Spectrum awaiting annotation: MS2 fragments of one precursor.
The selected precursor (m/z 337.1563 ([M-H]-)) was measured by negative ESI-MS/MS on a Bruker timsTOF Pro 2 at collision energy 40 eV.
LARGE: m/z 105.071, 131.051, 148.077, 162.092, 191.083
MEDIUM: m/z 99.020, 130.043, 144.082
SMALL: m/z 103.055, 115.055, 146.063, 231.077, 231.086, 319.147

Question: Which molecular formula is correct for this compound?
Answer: C20H22N2O3
Question: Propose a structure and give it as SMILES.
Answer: O=C(NCC1(O)Cc2ccccc2C1)NC1CCc2c(O)cccc21
Question: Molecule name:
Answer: 3-(4-hydroxy-2,3-dihydro-1H-inden-1-yl)-1-[(2-hydroxy-2,3-dihydro-1H-inden-2-yl)methyl]urea
